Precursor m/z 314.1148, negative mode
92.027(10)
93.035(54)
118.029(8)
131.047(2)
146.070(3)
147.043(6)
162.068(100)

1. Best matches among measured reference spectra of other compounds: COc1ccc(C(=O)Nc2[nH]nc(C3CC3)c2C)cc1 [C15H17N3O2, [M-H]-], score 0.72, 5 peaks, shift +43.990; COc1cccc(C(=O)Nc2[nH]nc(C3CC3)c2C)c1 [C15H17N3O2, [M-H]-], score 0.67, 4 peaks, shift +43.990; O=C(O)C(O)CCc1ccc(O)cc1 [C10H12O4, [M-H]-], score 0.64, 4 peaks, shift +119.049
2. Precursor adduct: [M-H]-
3. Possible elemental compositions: C16H17N3O4 (+0.5 ppm), C19H16F3N (-4.5 ppm), C10H19F2N3O6 (-6.7 ppm); 44 CHNOPSFCl formulas within 10 ppm
4. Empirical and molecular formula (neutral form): C16H17N3O4
5. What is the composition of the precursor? C16H16N3O4-
6. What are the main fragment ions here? 162.068 C8H8N3O-; 93.035 C6H5O-; 92.027 C4H2N3-
7. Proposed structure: Cc1c(C2CC2)n[nH]c1NC(=O)c1cccc(OCC(=O)O)c1
8. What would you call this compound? 2-{3-[(3-cyclopropyl-4-methyl-1H-pyrazol-5-yl)carbamoyl]phenoxy}acetic acid
9. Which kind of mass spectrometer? Bruker timsTOF Pro 2
10. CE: 60 eV
11. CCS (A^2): 175.8
